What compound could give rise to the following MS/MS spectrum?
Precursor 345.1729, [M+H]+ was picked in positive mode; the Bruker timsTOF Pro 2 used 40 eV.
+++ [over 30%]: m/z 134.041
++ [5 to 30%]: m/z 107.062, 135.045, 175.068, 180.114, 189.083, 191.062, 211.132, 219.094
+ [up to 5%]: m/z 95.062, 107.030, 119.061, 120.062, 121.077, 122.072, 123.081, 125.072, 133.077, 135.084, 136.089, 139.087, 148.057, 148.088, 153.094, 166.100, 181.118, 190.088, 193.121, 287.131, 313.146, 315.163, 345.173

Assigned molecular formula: C18H21FN4O2
2D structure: O1CCC(NCc2cccc(C#N)c2F)C1c1cnn(CCOC)c1
